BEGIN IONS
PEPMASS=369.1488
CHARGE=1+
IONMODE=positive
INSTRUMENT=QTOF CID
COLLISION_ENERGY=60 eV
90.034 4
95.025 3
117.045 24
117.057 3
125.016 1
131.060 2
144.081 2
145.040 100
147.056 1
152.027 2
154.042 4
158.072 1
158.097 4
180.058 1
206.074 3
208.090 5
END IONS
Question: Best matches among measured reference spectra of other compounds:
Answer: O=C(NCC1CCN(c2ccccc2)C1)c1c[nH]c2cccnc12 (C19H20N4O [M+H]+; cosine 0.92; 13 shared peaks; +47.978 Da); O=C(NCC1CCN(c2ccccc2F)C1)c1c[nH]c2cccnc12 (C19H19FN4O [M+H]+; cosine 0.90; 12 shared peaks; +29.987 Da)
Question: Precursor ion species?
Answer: [M+H]+
Question: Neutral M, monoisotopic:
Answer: 368.1404
Question: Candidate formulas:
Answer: C17H21F5O3 (+1.2 ppm), C22H21FO4 (-2.3 ppm), C13H23F2N4O4P (-2.6 ppm), C20H21ClN4O (+3.1 ppm), C13H20N8O3S (+9.8 ppm); 95 CHNOPSFCl formulas within 10 ppm
Question: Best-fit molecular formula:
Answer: C20H21ClN4O
Question: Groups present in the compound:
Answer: amide, aniline nitrogen, benzene ring, pyridine, pyrrolidine, aryl chloride
Question: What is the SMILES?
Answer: Cc1ccc(Cl)cc1N1CCC(CNC(=O)c2c[nH]c3cccnc23)C1
